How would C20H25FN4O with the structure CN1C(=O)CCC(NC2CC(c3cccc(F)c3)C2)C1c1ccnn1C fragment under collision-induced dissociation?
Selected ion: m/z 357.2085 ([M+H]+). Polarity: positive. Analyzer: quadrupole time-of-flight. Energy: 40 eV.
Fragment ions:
<mzs>284.1572 272.1558 190.0977 178.0982 164.1198 150.1034 149.0768 147.0617 136.0880 134.0535 133.0766 133.0450 129.0703 128.0626 124.0883 123.0556 121.0460 109.0458 95.0616 83.0305</mzs>
<intensities>22 44 85 172 28 309 999 144 53 144 43 36 119 32 37 32 37 780 88 22</intensities>
<annotation>"C17H19FN3+" "C16H19FN3+" "C10H12N3O+" "C9H12N3O+" "" "" "C10H10F+" "C10H8F+" "" "C9H7F+" "" "C9H6F+" "C10H9+" "" "" "C6H7N2O+" "C8H6F+" "C7H6F+" "" ""</annotation>
CCS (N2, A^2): 192.3
